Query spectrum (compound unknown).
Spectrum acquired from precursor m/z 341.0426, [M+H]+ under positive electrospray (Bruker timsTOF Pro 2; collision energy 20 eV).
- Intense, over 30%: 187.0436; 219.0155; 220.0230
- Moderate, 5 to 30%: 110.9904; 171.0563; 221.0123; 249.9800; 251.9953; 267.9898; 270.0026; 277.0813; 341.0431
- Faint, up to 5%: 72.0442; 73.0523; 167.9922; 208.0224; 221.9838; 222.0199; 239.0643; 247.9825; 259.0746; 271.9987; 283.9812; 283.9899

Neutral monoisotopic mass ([M+H]+): 341.0426 - 1.0073 = 340.0353 Da
Of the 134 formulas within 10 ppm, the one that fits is C14H13FN2O3S2 (+0.5 ppm, RDBE 9).
With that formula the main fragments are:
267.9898 C11H7FNO2S2+, loss of C3H7NO
247.9825 C11H6NO2S2+, loss of C3H8FNO
220.0230 C11H7FNOS+, loss of C3H7NO2S
110.9904 C5H3OS+, loss of C9H11FN2O2S
Compound: C(=O)(Nc1ccc(F)c(S(=O)(=O)NC2CC2)c1)c1ccsc1; Formula: C14H13FN2O3S2
